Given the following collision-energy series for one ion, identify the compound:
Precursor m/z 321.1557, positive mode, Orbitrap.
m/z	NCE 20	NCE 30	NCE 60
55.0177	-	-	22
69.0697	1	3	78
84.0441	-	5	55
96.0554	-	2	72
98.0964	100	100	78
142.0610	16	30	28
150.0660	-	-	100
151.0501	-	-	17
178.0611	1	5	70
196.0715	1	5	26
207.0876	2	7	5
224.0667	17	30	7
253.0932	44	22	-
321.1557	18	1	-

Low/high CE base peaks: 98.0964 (C6H12N+) / 150.0660 (C7H8N3O+).
1. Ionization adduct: [M+H]+
2. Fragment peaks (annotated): 253.0932 C10H13N4O4+, 224.0667 C9H10N3O4+, 196.0715 C8H10N3O3+, 178.0611 C8H8N3O2+, 151.0501 C7H7N2O2+, 150.0660 C7H8N3O+, 142.0610 C5H8N3O2+, 98.0964 C6H12N+
3. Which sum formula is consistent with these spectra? C15H20N4O4
4. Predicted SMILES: O=C(O)Cn1cc(NC(=O)C2CC(=O)N(C3CCCC3)C2)cn1
